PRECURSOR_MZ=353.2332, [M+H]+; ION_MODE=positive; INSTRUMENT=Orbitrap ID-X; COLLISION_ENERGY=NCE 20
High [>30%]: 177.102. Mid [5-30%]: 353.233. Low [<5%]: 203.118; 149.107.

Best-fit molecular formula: C21H28N4O. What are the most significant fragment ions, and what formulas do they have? 177.102 C10H13N2O+, 149.107 C9H13N2+. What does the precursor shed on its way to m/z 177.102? C11H16N2. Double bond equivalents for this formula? 10. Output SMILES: c1cccc(N2CCC(CNC(=O)c3cnn(CCC)c3C3CC3)C2)c1.
